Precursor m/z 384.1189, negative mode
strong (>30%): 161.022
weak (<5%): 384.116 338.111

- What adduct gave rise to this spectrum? [M+HCOO]-
- Candidate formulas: C9H16F3N9S (+1.6 ppm), C16H16F3N3O2 (+3.6 ppm), C13H20ClF6N (+5.5 ppm), C21H16F3N (-8.2 ppm); 61 CHNOPSFCl formulas within 10 ppm
- So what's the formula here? C16H16F3N3O2
- Loss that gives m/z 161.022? C10H13N3O3
- Connectivity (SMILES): O=C(NCCOc1ccccc1C(F)(F)F)NCc1ccncc1
- Which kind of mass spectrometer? Bruker timsTOF Pro 2
- Energy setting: 20/40/60 eV combined
- Collision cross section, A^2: 189.8
